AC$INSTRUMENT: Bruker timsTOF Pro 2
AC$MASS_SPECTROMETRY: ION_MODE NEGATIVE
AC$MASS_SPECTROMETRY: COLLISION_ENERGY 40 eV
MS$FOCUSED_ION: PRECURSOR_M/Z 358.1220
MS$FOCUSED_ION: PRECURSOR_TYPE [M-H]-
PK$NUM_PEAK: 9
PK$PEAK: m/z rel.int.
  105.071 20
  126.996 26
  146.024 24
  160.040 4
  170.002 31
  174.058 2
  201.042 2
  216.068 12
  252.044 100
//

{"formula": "C20H22ClNO3", "smiles": "Cc1cccc(CC2(O)CCN(C(=O)c3cc(O)ccc3Cl)CC2)c1", "name": "1-(2-chloro-5-hydroxybenzoyl)-4-[(3-methylphenyl)methyl]piperidin-4-ol"}
